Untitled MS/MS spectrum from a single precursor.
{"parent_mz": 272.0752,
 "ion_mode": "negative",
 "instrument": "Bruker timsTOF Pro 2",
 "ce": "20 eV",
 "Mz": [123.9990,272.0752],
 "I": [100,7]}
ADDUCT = [M-H]-
FORMULA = C15H15NO2S
SMILES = CNC(=O)c1ccc(CSc2ccccc2O)cc1
